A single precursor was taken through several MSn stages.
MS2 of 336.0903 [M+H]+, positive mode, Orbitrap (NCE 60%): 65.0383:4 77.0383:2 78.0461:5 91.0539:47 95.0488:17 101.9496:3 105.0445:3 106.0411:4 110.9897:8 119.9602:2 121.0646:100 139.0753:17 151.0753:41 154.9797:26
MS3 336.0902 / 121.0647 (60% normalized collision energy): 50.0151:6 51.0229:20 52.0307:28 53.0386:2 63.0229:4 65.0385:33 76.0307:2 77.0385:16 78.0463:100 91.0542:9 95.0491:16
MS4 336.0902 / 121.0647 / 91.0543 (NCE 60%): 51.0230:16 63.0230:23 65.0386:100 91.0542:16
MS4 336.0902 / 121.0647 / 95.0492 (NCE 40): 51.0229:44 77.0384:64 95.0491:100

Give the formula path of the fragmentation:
C16H18NO5S+, minus C8H9NO4S gives C8H9O+, minus CH2O gives C7H7+
C16H18NO5S+, minus C8H9NO4S gives C8H9O+, minus C2H2 gives C6H7O+
Assigned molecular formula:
C16H17NO5S
Candidate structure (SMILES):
COc1ccc(CN(C)C(=O)c2ccc(C(=O)O)s2)c(OC)c1
